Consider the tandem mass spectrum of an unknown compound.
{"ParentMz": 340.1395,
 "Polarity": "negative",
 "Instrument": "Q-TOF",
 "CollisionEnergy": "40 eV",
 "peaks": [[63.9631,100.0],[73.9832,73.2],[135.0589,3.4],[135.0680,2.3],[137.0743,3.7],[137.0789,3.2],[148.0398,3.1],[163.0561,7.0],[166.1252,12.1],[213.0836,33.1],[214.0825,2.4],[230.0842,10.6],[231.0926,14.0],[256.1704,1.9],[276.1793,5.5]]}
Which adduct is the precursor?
[M-H]-
What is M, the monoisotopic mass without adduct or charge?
341.1461
Precursor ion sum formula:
C17H23FNO3S-
Major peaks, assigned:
73.9832 C2H2OS-, 63.9631 O2S-
What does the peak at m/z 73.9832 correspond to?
C2H2OS-
Proposed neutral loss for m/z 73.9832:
C15H21FNO2
Which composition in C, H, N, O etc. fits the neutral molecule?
C17H24FNO3S
IHD?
6
Which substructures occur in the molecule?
amide, benzene ring, aryl fluoride
Top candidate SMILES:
CC(C(=O)NCC1CCCCC1)S(=O)(=O)Cc1ccc(F)cc1
Any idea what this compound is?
N-(cyclohexylmethyl)-2-[(4-fluorophenyl)methanesulfonyl]propanamide
